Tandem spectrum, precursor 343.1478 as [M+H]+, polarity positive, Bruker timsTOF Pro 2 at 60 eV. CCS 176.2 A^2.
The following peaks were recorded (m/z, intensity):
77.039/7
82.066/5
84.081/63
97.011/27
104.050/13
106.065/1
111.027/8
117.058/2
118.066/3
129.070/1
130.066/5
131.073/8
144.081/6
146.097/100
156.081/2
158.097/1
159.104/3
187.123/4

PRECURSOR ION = C19H23N2O2S+
FORMULA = C19H22N2O2S
GROUPS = amide; lactam; benzene ring; thiophene
SMILES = CN(C(=O)CCc1ccsc1)C1CCCN(c2ccccc2)C1=O
